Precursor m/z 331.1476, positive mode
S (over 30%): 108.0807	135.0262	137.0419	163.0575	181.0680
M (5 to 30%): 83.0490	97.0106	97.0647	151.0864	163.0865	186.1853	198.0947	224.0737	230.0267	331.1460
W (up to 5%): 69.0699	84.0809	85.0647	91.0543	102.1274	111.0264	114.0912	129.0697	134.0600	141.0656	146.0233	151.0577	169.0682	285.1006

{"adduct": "[M+H]+", "neutral_mass": "330.1402", "candidate_formulas": "C18H22N2O2S (+0.4 ppm), C18H19F5 (-1.1 ppm), C13H25F3N2S2 (-2.4 ppm); 28 CHNOPSFCl formulas within 5 ppm", "formula": "C18H22N2O2S", "fragments": "181.0680 C10H13OS+, 163.0865 C9H11N2O+, 163.0575 C10H11S+, 151.0864 C8H11N2O+, 137.0419 C8H9S+, 135.0262 C8H7S+, 108.0807 C7H10N+, 83.0490 C5H7O+", "rdbe": "9", "groups": "urea; benzene ring; thiophene", "smiles": "Cc1ccccc1NC(=O)NCC1(c2cccs2)CCOCC1", "instrument": "Orbitrap ID-X", "collision_energy": "NCE 30%"}
